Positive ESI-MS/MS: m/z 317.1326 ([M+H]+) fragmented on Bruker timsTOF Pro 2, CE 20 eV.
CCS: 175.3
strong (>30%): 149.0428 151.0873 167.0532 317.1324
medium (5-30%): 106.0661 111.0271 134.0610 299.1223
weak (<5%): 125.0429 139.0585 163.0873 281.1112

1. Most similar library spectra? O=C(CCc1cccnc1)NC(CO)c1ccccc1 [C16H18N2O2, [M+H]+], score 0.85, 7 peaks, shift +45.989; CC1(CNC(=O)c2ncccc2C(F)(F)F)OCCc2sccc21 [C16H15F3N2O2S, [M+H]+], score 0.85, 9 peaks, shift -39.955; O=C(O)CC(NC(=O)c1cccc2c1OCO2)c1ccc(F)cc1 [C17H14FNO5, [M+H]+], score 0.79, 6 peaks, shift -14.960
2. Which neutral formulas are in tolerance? C17H20N2O2S (+2.5 ppm), C10H20F3N4O2P (-7.2 ppm), C12H18F2N6S (-9.0 ppm); 53 CHNOPSFCl formulas within 10 ppm
3. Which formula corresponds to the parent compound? C17H20N2O2S
4. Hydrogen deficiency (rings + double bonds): 9
5. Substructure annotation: amide, pyridine, thiophene
6. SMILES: Cc1ccc(C(=O)NCC2(C)OCCc3sccc32)nc1C
